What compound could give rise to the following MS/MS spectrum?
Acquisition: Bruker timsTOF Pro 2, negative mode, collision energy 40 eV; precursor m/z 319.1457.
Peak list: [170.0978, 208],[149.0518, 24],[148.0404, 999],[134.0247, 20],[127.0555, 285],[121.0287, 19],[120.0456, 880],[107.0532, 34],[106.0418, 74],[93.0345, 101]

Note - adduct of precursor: [M-H]-. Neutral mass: 320.1525. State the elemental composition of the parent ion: C20H19N2O2-. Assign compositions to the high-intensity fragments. 170.0978 C12H12N-; 148.0404 C8H6NO2-; 127.0555 C10H7-; 120.0456 C7H6NO-; 106.0418 C7H6O-; 93.0345 C6H5O-. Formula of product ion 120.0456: C7H6NO-. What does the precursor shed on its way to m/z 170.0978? C8H7NO2. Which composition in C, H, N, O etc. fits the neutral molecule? C20H20N2O2. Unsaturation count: 12. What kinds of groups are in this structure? phenol, urea, benzene ring. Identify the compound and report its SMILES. CN(Cc1ccc2ccccc2c1)C(=O)NCc1cccc(O)c1.
